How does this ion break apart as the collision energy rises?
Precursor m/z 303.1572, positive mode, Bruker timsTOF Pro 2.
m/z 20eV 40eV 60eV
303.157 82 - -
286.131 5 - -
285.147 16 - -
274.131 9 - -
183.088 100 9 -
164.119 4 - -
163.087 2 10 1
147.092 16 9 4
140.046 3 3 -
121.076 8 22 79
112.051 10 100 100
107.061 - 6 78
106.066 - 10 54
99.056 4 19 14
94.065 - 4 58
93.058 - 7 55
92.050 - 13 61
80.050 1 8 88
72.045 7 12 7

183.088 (C7H11N4O2+) is most intense at low collision energy but is overtaken by 112.051 (C4H6N3O+) at high collision energy.
Ionization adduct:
[M+H]+
What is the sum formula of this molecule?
C14H18N6O2
Translate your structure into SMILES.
Cn1cnn(CC(=O)N2CCNCC2c2ccncc2)c1=O
